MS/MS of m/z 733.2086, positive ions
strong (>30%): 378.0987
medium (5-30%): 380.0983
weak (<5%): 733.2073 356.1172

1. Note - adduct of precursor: [2M+Na]+
2. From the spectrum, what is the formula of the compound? C16H21NO6S
3. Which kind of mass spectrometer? Bruker timsTOF Pro 2
4. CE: 20 eV
5. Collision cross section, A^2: 275.8
